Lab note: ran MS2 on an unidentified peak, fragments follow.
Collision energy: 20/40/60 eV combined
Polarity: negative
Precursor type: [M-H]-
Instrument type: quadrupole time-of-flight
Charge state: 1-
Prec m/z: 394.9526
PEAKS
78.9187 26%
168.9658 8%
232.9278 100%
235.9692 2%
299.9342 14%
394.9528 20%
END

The [M-H]- assignment implies a neutral mass of 394.9526 + 1.0073 = 395.9599 Da.
Allowing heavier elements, C12H11BrF2N2O4S fits at +2.0 ppm (RDBE 7).
MS2 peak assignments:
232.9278 C7H6BrO2S-, loss of C5H4F2N2O2
168.9658 C7H6Br-, loss of C5H4F2N2O4S
78.9187 Br-, loss of C12H10F2N2O4S; bromide
Answer: 5-bromo-N-[3-(difluoromethoxy)-5-methyl-1,2-oxazol-4-yl]-2-methylbenzene-1-sulfonamide; C12H11BrF2N2O4S; Cc1ccc(Br)cc1S(=O)(=O)Nc1c(OC(F)F)noc1C
